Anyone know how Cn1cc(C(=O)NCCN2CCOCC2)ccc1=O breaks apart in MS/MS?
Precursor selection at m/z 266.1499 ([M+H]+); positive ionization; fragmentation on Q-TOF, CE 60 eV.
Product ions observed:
mz,intensity
68.050,46
78.034,55
79.018,107
80.049,214
93.020,27
95.013,819
106.029,22
108.045,588
109.027,45
135.055,45
136.039,999
CCS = 165.4
